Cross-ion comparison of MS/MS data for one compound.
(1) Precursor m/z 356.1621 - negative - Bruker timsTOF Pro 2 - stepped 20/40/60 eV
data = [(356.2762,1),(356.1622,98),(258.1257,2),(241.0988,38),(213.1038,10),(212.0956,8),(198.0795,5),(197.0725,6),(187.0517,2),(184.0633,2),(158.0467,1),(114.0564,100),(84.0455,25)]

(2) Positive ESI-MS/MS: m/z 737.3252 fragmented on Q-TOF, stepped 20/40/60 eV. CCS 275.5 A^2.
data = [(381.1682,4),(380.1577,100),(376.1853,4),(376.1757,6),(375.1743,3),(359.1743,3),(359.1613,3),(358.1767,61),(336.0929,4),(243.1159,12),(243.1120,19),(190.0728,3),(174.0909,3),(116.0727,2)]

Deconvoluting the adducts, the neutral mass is 357.1694 from 356.1621 as [M-H]-, 357.1680 from 737.3252 as [2M+Na]+.
1. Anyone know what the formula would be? C19H23N3O4
2. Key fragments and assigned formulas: from the [M-H]- precursor, 241.0988 C14H13N2O2-, 213.1038 C13H13N2O-, 212.0956 C13H12N2O-, 114.0564 C5H8NO2-, 84.0455 C4H6NO-
3. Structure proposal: CCCC(NC(=O)C1CCOC1)c1nc(-c2ccc3c(c2)OCO3)c[nH]1
